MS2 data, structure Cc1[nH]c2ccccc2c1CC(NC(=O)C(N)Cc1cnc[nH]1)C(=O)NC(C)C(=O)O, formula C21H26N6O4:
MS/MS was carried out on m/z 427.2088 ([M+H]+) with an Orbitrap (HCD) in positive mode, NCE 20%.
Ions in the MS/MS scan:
# mz	Relative intensity	label
110.071	84	C5H8N3+
138.066	6	C6H8N3O+
144.081	5	C10H10N+
156.080	2
173.107	14	C11H13N2+
195.088	19	C8H11N4O2+
248.114	6	C11H14N5O2+
265.145	2	C16H17N4+
266.124	3	C11H16N5O3+
273.124	100	C15H17N2O3+
290.150	60	C15H20N3O3+
310.166	51	C17H20N5O+
338.161	38	C18H20N5O2+
356.171	4
427.208	38	C21H27N6O4+
